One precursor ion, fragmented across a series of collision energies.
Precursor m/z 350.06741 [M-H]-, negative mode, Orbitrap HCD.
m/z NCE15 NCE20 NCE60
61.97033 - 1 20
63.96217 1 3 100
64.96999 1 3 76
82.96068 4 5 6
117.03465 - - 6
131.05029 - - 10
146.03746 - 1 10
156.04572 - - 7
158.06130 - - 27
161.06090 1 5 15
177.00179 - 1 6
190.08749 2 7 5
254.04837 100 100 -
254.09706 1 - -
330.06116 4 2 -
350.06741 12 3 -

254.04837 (C11H12NO4S-) dominates at low energy and 63.96217 (O2S-) at high energy.
formula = C14H16F3NO4S
smiles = COC(CNS(=O)(=O)CCC(F)(F)F)c1cc2ccccc2o1
